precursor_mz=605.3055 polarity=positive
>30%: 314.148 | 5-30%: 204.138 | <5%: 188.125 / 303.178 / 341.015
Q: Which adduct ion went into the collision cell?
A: [2M+Na]+
Q: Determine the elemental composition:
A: C15H21N3O3
Q: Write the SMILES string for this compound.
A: CCC(=O)N1CCCCC1C(=O)Nc1cnccc1OC
Q: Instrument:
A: Bruker timsTOF Pro 2
Q: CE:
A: 40 eV
Q: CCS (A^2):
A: 233.2
